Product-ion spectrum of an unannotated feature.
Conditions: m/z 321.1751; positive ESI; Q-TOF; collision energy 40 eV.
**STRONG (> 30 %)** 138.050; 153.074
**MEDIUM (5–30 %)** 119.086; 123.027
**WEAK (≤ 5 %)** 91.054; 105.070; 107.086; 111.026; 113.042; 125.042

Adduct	[M+H]+
Neutral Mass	320.1671
Precursor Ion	C16H25N4OS+
Fragments	153.074 C9H13S+; 138.050 C8H10S+; 123.027 C7H7S+
Formula	C16H24N4OS
Groups	tertiary amine, morpholine, thiophene
Smiles	Cn1cnnc1C1CN(Cc2ccc(C(C)(C)C)s2)CCO1
